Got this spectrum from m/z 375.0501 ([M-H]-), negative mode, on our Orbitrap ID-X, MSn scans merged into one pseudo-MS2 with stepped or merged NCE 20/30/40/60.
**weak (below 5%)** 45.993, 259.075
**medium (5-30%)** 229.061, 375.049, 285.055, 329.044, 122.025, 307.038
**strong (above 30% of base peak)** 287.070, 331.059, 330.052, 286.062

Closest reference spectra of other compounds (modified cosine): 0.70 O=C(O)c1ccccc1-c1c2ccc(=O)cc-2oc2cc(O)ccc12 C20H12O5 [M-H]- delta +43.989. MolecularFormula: C21H12O7. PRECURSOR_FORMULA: C21H11O7-. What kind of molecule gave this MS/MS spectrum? Organoheterocyclic compounds > Benzopyrans > 1-benzopyrans. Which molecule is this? 5-Carboxyfluorescein. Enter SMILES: O=C(O)c1ccc2c(c1)C(=O)OC21c2ccc(O)cc2Oc2cc(O)ccc21.
